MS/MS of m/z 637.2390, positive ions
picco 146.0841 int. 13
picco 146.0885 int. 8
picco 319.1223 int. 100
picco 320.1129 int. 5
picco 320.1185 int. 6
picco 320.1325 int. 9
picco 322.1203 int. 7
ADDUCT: [2M+H]+
NEUTRAL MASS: 318.1150
FORMULA: C15H18N4O2S
FRAGMENTS: 319.1223 C15H19N4O2S+; 146.0841 C9H10N2+
SMILES: Cc1cccn2cc(CS(=O)Cc3noc(C(C)C)n3)nc12
INSTRUMENT: Bruker timsTOF Pro 2
COLLISION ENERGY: 20/40/60 eV combined
CCS: 245.2
